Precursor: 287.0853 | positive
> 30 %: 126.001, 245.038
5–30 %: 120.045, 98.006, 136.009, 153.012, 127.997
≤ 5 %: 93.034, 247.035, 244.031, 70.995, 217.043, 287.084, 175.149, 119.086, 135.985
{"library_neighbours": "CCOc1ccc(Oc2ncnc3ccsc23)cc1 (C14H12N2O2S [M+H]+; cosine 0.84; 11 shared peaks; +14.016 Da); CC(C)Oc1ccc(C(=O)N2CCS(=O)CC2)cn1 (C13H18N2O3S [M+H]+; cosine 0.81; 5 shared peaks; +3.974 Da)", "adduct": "[M+H]+", "neutral_mass": "286.0776", "candidate_formulas": "C15H14N2O2S (+1.5 ppm), C13H19O3PS (-4.3 ppm), C10H15ClN6S (+4.5 ppm); 44 CHNOPSFCl formulas within 10 ppm", "formula": "C15H14N2O2S", "fragments": "245.038 C12H9N2O2S+, 153.012 C6H5N2OS+, 136.009 C6H4N2S+", "neutral_losses": "C3H6 (propene) to 245.038", "smiles": "CC(C)Oc1ccc(Oc2ncnc3ccsc23)cc1", "instrument": "Bruker timsTOF Pro 2", "collision_energy": "40 eV", "ccs": "171.8"}
